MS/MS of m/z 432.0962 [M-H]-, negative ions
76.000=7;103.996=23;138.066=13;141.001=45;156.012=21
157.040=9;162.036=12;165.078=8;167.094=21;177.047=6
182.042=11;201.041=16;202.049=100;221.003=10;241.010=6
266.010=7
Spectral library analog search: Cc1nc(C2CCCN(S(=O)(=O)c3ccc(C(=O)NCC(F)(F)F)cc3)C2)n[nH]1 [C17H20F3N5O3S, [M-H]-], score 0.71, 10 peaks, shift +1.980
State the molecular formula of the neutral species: C16H18F3N5O4S
Groups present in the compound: amide, sulfonamide, benzene ring, piperidine, trifluoromethyl
SMILES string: C(=O)(NCC(F)(F)F)c1cccc(S(=O)(=O)N2CCCC(c3nc(=O)[nH][nH]3)C2)c1
Instrument: Bruker timsTOF Pro 2
CE: 60 eV
CCS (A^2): 185.3
